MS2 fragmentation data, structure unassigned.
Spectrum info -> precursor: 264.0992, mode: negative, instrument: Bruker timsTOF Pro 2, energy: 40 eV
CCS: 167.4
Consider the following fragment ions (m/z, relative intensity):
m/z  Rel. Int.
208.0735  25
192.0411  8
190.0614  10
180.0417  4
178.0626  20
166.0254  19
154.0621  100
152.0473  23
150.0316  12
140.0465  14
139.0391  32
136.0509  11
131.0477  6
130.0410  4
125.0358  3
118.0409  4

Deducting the [M-H]- adduct from the precursor gives 264.0992 + 1.0073 = 265.1065 Da.
There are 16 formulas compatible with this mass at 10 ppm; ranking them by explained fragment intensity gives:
C12H15N3O4 +0.8 ppm, 100%
C10H17F2N3OS +1.6 ppm, 96%
C12H15F4NO -9.4 ppm, 88%
C10H20NO5P -5.4 ppm, 85%
m/z 125.0358 fits C5H5N2O2- from C12H15N3O4 but has no sub-formula in C10H17F2N3OS.
Formula C12H15N3O4 matches the most product ion signal (+0.8 ppm, 7 rings plus double bonds).
Here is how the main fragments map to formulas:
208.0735 C9H10N3O3-, loss of C3H4O
178.0626 C8H8N3O2-, loss of C4H6O2
166.0254 C6H4N3O3-, loss of C6H10O
154.0621 C6H8N3O2-, loss of C6H6O2
152.0473 C6H6N3O2-, loss of C6H8O2
Fragment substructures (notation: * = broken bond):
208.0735 *CCC(=O)Nc1cc(C(=O)OC)nn1C
178.0626 *CCC(=O)Nc1cc(C(*)=O)nn1C
154.0621 *Nc1cc(C(=O)OC)nn1C
152.0473 *Nc1cc(C(=O)OC)nn1C
It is methyl 1-methyl-5-[3-(prop-2-yn-1-yloxy)propanamido]-1H-pyrazole-3-carboxylate, C12H15N3O4; SMILES string C#CCOCCC(=O)Nc1cc(C(=O)OC)nn1C.
